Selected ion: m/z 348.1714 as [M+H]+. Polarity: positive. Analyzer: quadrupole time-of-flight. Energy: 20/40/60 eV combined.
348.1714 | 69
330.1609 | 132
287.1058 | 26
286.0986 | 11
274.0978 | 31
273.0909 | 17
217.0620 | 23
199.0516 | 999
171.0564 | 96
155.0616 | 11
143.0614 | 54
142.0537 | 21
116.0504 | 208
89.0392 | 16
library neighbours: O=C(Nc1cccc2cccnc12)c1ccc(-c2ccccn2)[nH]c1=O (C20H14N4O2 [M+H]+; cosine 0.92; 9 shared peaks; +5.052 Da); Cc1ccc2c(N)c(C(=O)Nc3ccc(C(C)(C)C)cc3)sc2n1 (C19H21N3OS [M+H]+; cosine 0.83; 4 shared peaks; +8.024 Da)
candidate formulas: C10H24ClF2N7O2 (-2.0 ppm), C21H21N3O2 (+2.2 ppm), C12H28F2N3O2PS (+9.6 ppm); 52 CHNOPSFCl formulas within 10 ppm
formula: C21H21N3O2
neutral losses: H2O (water) to 330.1609
smiles: c1cc(NC(=O)c2ccc(-c3ccccn3)[nH]c2=O)ccc1CCCC
name: N-(4-butylphenyl)-6-oxo-1,6-dihydro-[2,2'-bipyridine]-5-carboxamide
